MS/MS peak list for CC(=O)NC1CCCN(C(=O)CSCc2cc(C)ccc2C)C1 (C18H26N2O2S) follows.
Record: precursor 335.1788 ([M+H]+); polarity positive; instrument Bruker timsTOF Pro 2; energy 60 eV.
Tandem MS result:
TALL: 119.0859; 91.0542. MEDIUM: 117.0700; 104.0621; 103.0543; 77.0385; 115.0547; 79.0540; 93.0700. SHORT: 84.0808.
